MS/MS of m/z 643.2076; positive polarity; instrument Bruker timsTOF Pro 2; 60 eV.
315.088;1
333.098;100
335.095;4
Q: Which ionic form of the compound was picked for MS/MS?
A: [2M+Na]+
Q: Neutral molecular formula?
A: C15H19ClN2O3
